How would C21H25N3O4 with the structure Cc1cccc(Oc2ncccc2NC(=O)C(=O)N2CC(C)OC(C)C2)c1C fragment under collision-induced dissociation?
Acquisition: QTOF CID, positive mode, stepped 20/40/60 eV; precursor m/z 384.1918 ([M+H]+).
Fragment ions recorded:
Product m/z & Intensity \\
77.039 & 65 \\
79.054 & 76 \\
84.044 & 30 \\
103.055 & 56 \\
105.070 & 206 \\
142.087 & 51 \\
170.087 & 40 \\
185.108 & 73 \\
241.098 & 1000 \\
384.192 & 645 \\
CCS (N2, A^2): 203.5
